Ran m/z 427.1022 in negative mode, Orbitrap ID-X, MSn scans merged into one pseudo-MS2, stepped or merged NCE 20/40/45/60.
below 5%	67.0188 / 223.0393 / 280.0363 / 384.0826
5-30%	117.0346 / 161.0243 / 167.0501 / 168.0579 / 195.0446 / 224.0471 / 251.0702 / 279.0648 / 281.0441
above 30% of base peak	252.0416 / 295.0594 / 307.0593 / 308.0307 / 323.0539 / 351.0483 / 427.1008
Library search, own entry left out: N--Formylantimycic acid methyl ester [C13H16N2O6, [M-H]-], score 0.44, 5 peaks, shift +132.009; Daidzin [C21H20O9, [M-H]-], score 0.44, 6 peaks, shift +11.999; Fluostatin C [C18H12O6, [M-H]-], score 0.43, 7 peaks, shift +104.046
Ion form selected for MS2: [M-H]-
What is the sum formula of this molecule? C22H20O9
Identify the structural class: Benzopyrans / 1-benzopyrans
Moieties: phenol, alcohol, benzene ring
Which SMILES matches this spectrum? CC(C)(O)CC(O)c1ccc(O)c2c(=O)c3c(O)c4c(cc3oc12)OC1OC=CC41O
